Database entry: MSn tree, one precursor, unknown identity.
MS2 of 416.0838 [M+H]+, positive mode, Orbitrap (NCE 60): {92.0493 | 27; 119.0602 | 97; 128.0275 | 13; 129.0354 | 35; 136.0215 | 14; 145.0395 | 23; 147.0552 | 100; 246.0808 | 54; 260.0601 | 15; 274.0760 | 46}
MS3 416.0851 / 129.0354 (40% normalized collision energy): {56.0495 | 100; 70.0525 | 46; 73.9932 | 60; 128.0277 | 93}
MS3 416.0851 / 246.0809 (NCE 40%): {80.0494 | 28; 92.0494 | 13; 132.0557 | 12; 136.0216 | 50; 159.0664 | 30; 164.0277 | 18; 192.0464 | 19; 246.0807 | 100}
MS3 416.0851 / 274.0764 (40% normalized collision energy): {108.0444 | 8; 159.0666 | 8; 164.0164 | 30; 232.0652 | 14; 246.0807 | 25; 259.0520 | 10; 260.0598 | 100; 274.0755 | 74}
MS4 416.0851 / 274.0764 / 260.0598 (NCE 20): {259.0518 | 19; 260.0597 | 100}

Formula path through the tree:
C18H18N5O3S2+, minus C7H6O3S gives C11H12N5S+
C18H18N5O3S2+, minus C6H6O2S gives C12H12N5OS+, minus CH2 gives C11H10N5OS+
Question: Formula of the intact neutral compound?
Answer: C18H17N5O3S2
Question: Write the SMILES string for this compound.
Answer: CCc1nnc2sc(-c3ccc(OC)c(NS(=O)(=O)c4ccccc4)c3)nn12
